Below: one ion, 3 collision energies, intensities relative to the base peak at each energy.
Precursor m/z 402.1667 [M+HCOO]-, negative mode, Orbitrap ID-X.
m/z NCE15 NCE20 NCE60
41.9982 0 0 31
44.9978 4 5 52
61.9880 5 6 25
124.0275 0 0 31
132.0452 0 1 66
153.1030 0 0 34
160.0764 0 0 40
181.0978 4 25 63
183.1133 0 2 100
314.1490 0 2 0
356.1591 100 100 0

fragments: 183.1133 C9H15N2O2-; 181.0978 C9H13N2O2-; 160.0764 C10H10NO-; 153.1030 C8H13N2O-; 132.0452 C8H6NO-; 124.0275 C5H4N2O2-; 41.9982 CNO-
formula: C19H23N3O4
smiles: CC(=O)N1c2ccccc2C2(O)CC3C(=O)NC(CC(C)C)C(=O)N3C12
name: Protubonine A
